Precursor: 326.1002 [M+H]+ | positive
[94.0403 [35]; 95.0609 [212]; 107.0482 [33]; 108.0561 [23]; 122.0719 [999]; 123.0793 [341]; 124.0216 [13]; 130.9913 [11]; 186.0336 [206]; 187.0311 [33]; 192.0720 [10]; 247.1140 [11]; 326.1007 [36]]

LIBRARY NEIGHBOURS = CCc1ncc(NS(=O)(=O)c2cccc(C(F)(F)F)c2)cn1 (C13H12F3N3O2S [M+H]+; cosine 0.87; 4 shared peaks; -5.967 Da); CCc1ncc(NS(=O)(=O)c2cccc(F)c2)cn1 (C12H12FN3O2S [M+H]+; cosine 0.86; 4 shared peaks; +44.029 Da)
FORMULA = C14H19N3O2S2
FRAGMENTS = 122.0719 C6H8N3+, 95.0609 C5H7N2+, 94.0403 C4H4N3+
SMILES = CCc1ncc(NS(=O)(=O)c2ccc(C(C)(C)C)s2)cn1
NAME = 5-tert-butyl-N-(2-ethylpyrimidin-5-yl)thiophene-2-sulfonamide
INSTRUMENT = Bruker timsTOF Pro 2
COLLISION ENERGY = 40 eV
CCS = 182.0
